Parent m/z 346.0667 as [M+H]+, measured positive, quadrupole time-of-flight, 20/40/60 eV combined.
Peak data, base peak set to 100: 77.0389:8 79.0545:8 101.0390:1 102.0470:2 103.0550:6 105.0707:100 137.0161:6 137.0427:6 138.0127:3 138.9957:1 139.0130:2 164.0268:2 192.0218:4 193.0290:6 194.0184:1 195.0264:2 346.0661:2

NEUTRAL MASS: 345.0590
CANDIDATE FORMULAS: C18H16ClNO2S (+1.1 ppm), C10H13FN7O2PS (+6.1 ppm), C13H8FN7O4 (-8.0 ppm), C11H17ClFNO8 (-9.4 ppm); 106 CHNOPSFCl formulas within 10 ppm
FORMULA: C18H16ClNO2S
DIAGNOSTIC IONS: 77.0389 = phenyl
SMILES: c1ccc(Cl)c(-c2nc(CS(=O)Cc3ccc(C)cc3)co2)c1
